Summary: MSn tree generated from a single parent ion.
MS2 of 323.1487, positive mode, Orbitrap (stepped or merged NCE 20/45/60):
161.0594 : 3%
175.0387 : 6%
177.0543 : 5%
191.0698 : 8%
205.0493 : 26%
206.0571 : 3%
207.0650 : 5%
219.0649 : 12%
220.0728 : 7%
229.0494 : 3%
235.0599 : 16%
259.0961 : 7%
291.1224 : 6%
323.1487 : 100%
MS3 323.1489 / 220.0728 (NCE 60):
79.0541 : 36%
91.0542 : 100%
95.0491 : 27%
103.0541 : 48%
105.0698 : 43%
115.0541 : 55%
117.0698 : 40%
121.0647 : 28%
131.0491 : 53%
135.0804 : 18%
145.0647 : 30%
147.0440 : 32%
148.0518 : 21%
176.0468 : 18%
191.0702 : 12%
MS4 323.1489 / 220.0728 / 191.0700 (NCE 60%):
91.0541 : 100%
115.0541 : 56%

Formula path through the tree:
C17H23O6+, minus C5H11O2 gives C12H12O4+, minus CHO gives C11H11O3+
1. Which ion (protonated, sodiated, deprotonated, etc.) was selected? [M+H]+
2. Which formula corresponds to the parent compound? C17H22O6
3. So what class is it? Phenylpropanoids and polyketides / Coumarins and derivatives
4. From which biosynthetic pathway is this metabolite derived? Shikimates and Phenylpropanoids; Coumarins
5. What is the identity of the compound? 6-[(2S)-2-hydroxy-3-methoxy-3-methylbutyl]-5,7-dimethoxychromen-2-one
6. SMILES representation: COc1cc2oc(=O)ccc2c(OC)c1CC(O)C(C)(C)OC
